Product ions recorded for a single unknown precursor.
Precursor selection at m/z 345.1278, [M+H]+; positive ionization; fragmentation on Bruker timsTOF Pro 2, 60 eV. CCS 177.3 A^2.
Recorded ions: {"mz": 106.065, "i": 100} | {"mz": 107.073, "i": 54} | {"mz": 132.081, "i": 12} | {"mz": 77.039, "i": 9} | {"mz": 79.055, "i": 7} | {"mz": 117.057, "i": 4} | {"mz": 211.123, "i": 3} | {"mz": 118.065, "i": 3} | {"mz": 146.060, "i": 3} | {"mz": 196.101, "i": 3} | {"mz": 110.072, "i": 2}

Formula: C18H20N2O3S
Name: 1-acetyl-N-(4-methylphenyl)-1,2,3,4-tetrahydroquinoline-7-sulfonamide
Smiles: CC(=O)N1CCCc2ccc(S(=O)(=O)Nc3ccc(C)cc3)cc21
